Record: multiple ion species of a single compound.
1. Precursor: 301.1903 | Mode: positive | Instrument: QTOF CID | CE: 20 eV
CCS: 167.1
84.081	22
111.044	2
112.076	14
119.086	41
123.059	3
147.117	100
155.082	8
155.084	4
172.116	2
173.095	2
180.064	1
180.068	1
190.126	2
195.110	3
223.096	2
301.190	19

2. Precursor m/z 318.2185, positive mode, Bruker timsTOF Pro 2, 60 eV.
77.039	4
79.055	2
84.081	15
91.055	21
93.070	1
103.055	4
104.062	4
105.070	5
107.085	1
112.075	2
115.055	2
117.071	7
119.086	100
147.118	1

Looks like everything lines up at 317.2096 from 301.1903 as [M+H-NH3]+; 317.2112 from 318.2185 as [M+H]+ neutral.
Determine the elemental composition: C18H27N3O2. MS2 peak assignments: from the [M+H]+ precursor, 119.086 C9H11+, 117.071 C9H9+, 105.070 C8H9+, 91.055 C7H7+, 84.081 C5H10N+. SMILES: NC(=O)N1CCCC(C(=O)NC(C)Cc2ccc(C)cc2C)C1.
